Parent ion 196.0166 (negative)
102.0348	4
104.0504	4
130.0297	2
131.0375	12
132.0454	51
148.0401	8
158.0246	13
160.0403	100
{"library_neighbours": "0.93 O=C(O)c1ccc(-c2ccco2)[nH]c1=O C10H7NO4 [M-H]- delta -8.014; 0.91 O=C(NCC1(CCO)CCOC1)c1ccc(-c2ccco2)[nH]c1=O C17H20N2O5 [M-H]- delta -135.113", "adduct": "[M+Cl]-", "candidate_formulas": "C4H8ClN5 (+2.3 ppm), C9H7NO2 (-3.0 ppm)", "formula": "C9H7NO2", "fragments": "160.0403 C9H6NO2-, 132.0454 C8H6NO-, 131.0375 C8H5NO-, 104.0504 C7H6N-, 102.0348 C7H4N-", "class": "Organoheterocyclic compounds > Indoles and derivatives > Hydroxyindoles", "np_class": "Alkaloids / Tryptophan alkaloids / Simple indole alkaloids", "smiles": "O=Cc1c[nH]c2cccc(O)c12", "name": "4-hydroxy-1H-indole-3-carbaldehyde", "reported_from": "Arabidopsis thaliana", "instrument": "Orbitrap ID-X, MSn scans merged into one pseudo-MS2", "collision_energy": "merged NCE 20/30/40/60"}
